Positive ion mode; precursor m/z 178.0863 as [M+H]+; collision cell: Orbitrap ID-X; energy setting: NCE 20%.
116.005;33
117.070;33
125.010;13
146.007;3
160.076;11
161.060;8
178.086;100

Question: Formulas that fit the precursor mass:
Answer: C10H11NO2 (+0.3 ppm)
Question: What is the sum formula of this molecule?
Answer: C10H11NO2
Question: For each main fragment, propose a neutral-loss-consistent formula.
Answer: 161.060 C10H9O2+; 160.076 C10H10NO+; 117.070 C9H9+
Question: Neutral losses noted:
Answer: H3N (ammonia) to 161.060, H2O (water) to 160.076
Question: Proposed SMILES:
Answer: O=C(O)c1cccc2c1CCNC2
